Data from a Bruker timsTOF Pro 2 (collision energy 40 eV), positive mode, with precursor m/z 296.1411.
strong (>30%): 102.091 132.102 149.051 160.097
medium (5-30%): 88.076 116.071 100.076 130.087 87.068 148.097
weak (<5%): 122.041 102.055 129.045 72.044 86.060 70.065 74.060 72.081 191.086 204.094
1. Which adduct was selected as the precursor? [M+H]+
2. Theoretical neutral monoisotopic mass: 295.1332
3. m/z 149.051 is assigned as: C8H6FN2+
4. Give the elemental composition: C14H18FN3O3
5. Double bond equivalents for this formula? 7
6. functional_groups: ester; methoxy; tertiary amine; benzene ring; imidazole; aryl fluoride
7. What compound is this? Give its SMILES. COCCN(CC(=O)OC)Cc1nc2c(F)cccc2[nH]1
8. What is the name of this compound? methyl 2-{[(4-fluoro-1H-1,3-benzodiazol-2-yl)methyl](2-methoxyethyl)amino}acetate
